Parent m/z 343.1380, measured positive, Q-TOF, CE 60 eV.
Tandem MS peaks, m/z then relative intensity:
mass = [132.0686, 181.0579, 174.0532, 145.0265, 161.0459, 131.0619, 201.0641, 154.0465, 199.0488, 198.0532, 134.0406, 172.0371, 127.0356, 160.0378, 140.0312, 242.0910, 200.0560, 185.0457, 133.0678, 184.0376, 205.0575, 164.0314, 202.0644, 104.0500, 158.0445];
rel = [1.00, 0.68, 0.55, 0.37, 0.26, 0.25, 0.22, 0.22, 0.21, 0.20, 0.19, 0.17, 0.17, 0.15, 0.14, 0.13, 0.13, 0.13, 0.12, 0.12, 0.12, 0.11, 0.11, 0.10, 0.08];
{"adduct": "[M+H]+", "formula": "C15H17F3N4O2", "fragments": "242.0910 C11H11F3N3+; 205.0575 C11H7F2N2+; 161.0459 C7H5N4O+; 145.0265 C7H4F3+; 127.0356 C7H5F2+", "rdbe": "8", "smiles": "Cc1cc(NC(=O)NC(C)CO)n(-c2cccc(C(F)(F)F)c2)n1", "name": "3-[(2S)-1-hydroxypropan-2-yl]-1-{3-methyl-1-[3-(trifluoromethyl)phenyl]-1H-pyrazol-5-yl}urea"}
